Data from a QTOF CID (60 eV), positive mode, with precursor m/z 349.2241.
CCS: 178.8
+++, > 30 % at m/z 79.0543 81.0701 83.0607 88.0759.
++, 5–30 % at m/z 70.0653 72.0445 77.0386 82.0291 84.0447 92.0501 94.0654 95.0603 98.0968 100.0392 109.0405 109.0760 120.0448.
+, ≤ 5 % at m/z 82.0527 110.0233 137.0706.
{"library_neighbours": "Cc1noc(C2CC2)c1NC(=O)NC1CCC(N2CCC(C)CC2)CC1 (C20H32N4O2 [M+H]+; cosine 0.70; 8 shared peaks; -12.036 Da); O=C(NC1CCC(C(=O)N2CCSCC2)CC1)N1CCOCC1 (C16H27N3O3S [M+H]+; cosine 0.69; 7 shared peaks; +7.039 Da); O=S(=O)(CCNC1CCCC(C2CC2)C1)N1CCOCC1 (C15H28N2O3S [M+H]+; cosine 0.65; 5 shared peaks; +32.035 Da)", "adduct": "[M+H]+", "neutral_mass": "348.2161", "candidate_formulas": "C15H29FN4O4 (-1.3 ppm), C18H28N4O3 (+2.0 ppm), C17H33ClN2O3 (-3.3 ppm), C23H28N2O (-9.6 ppm), C14H24N10O (+9.7 ppm); 22 CHNOPSFCl formulas within 10 ppm", "formula": "C18H28N4O3", "smiles": "O=C(CCc1nc(C2CC2)no1)NCC1(N2CCOCC2)CCCC1"}
